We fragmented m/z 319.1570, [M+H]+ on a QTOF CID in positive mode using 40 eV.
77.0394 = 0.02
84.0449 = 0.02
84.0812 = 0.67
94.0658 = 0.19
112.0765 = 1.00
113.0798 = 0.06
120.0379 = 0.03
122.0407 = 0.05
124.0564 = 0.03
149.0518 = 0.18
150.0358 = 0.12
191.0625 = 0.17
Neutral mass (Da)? 318.1492. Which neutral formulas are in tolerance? C18H23ClN2O (-0.5 ppm), C8H21ClF2N8O (+0.7 ppm), C16H19FN4O2 (+1.6 ppm); 37 CHNOPSFCl formulas within 10 ppm. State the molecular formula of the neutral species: C16H19FN4O2. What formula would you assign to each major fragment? 191.0625 C10H8FN2O+; 150.0358 C8H5FNO+; 149.0518 C8H6FN2+; 112.0765 C6H10NO+; 84.0812 C5H10N+. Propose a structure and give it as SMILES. Cc1nc(C(NC(=O)C2CCNCC2)c2ccccc2F)no1.
